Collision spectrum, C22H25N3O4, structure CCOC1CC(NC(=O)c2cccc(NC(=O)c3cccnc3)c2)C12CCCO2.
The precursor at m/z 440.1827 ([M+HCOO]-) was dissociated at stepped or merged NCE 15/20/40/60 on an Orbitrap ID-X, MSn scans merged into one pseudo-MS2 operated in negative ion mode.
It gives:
394.177; 100 C22H24N3O4-
322.119; 2 C18H16N3O3-
266.093; 30 C15H12N3O2-
243.077; 2 C13H11N2O3-
197.071; 4 C12H9N2O-
195.056; 2 C12H7N2O-
187.051; 32 C10H7N2O2-
172.027; 4 C9H4N2O2-
160.040; 2 C9H6NO2-
124.040; 3 C6H6NO2-
118.029; 2 C7H4NO-
92.050; 6 C6H6N-
41.998; 5 CNO-
